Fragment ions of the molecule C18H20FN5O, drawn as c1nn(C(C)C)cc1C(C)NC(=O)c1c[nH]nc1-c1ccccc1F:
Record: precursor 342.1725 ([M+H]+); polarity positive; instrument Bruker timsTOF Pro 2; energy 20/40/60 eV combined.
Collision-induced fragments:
TALL (>30%): 95.061 [C5H7N2+],137.108 [C8H13N2+],189.046 [C10H6FN2O+],342.173 [C18H21FN5O+]. MEDIUM (5-30%): 162.035,206.073 [C10H9FN3O+],300.126 [C15H15FN5O+]. SHORT (<5%): 68.050,111.092 [C6H11N2+],122.040,134.041,163.067 [C9H8FN2+].
CCS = 182.3
